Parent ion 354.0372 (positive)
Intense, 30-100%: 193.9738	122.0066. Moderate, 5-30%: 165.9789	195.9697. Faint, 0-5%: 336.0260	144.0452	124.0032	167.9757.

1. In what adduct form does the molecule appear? [M+H]+
2. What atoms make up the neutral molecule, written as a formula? C17H11N3O2S2
3. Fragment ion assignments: 336.0260 C17H10N3OS2+, 193.9738 C8H4NOS2+, 165.9789 C7H4NS2+
4. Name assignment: N-[3-(1,3-oxazol-2-yl)phenyl]-2-(thiophen-2-yl)-1,3-thiazole-4-carboxamide
5. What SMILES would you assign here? O=C(Nc1cccc(-c2ncco2)c1)c1csc(-c2cccs2)n1
6. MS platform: Bruker timsTOF Pro 2
7. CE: 40 eV
8. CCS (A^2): 187.3
